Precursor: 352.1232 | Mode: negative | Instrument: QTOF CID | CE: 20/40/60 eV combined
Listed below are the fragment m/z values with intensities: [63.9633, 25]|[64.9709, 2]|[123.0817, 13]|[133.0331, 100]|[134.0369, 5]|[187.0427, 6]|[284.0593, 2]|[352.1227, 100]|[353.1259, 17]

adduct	[M-H]-
formula	C17H23NO5S
smiles	O=C(CCS(=O)(=O)C1CCCC1)Nc1ccc2c(c1)OCCCO2
